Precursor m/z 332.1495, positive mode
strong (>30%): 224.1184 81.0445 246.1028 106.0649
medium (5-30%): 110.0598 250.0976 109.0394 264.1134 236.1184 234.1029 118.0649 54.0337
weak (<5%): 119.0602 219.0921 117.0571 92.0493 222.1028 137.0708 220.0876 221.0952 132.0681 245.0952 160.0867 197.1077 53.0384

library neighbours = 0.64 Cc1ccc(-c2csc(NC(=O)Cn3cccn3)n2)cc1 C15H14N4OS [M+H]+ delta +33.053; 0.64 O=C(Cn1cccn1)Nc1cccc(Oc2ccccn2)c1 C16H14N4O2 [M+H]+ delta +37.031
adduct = [M+H]+
neutral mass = 331.1433
candidate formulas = C9H23FN5O5P (+0.4 ppm), C18H21NO5 (+0.8 ppm), C19H25NS2 (-1.9 ppm), C19H17N5O (-3.3 ppm); 22 CHNOPSFCl formulas within 5 ppm
formula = C19H17N5O
fragments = 264.1134 C16H14N3O+; 250.0976 C15H12N3O+; 246.1028 C16H12N3+; 236.1184 C15H14N3+; 224.1184 C14H14N3+; 109.0394 C5H5N2O+; 106.0649 C7H8N+; 81.0445 C4H5N2+
smiles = Cc1cccn2cc(-c3ccccc3NC(=O)Cn3cccn3)nc12
instrument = Orbitrap ID-X
collision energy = NCE 60%
